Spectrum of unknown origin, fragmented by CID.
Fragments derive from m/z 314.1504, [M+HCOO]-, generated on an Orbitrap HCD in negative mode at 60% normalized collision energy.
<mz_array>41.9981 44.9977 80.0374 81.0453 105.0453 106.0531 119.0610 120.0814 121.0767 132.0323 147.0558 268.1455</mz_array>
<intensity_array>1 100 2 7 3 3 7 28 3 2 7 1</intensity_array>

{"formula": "C16H19N3O", "smiles": "Cc1ccc(NC(=O)C2CC2c2cncn2C)cc1C"}
